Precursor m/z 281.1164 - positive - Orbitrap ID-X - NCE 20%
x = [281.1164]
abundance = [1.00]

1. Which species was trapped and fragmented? [M+H]+
2. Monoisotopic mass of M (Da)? 280.1091
3. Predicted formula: C13H17ClN4O
4. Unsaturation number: 7
